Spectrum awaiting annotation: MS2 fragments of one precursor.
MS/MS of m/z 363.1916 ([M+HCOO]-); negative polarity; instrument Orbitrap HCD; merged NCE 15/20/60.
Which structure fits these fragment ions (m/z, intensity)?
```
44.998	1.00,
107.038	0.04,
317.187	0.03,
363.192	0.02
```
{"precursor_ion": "C19H27N2O5-", "formula": "C18H26N2O3", "rdbe": "7", "groups": "urea, benzene ring", "smiles": "O=C(Nc1ccc(OCC2CCCO2)cc1)NC1CCCCC1", "name": "N-cyclohexyl-N'-[4-(tetrahydro-2-furanylmethoxy)phenyl]urea"}
